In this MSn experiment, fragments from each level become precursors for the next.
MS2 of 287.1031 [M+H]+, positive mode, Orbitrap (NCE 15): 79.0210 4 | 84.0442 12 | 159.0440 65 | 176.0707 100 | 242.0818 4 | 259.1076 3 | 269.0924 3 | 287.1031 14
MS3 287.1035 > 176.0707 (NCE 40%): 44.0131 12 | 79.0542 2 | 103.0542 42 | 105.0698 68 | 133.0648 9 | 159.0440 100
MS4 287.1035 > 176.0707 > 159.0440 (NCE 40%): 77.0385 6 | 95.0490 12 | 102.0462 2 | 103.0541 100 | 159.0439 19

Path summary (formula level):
C15H15N2O4+ -(C5H5NO2)-> C10H10NO2+ -(H3N)-> C10H7O2+
Question: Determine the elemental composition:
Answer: C15H14N2O4
Question: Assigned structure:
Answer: Cc1ccc2oc(C(=O)NC3CCC(=O)NC3=O)cc2c1
